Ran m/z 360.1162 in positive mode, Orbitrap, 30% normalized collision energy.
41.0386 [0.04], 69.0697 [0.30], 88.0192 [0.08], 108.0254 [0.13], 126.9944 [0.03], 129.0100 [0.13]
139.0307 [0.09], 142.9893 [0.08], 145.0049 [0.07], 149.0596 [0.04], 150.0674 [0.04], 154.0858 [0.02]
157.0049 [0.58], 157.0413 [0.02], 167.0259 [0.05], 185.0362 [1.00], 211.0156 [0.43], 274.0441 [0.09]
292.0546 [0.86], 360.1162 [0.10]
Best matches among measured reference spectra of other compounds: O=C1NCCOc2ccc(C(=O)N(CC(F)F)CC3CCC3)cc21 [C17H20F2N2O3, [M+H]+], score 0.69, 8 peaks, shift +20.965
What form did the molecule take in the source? [M+H]+
Formulas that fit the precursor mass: C13H13N9O4 (-0.4 ppm), C16H20F2NO4P (-2.4 ppm), C17H20ClF2NO3 (-2.9 ppm), C12H17F4N3O5 (-4.2 ppm), C13H16ClF2N7O (+4.5 ppm); 48 CHNOPSFCl formulas within 5 ppm
Suggest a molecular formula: C17H20ClF2NO3
Fragment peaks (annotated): 292.0546 C12H13ClF2NO3+; 185.0362 C9H10ClO2+; 157.0049 C7H6ClO2+
double_bond_equivalents: 7
What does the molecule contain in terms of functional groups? amide, benzene ring, aryl chloride
Annotated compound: 9-chloro-N-(cyclobutylmethyl)-N-(2,2-difluoroethyl)-3,4-dihydro-2H-1,5-benzodioxepine-7-carboxamide
SMILES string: O=C(c1cc(Cl)c2c(c1)OCCCO2)N(CC(F)F)CC1CCC1
